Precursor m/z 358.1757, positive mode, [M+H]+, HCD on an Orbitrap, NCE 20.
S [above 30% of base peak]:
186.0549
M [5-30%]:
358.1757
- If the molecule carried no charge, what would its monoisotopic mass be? 357.1689
- Formulas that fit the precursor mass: C16H27ClF3NO2 (+0.5 ppm), C19H23N3O4 (-1.2 ppm), C14H32ClN3OS2 (+2.5 ppm), C18H26F2NO2P (+4.2 ppm); 27 CHNOPSFCl formulas within 5 ppm
- Which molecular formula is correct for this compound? C19H23N3O4
- What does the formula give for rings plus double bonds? 10
- What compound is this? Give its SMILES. CCOC(=O)N1CCC(NC(=O)c2c(OC)cnc3ccccc23)CC1
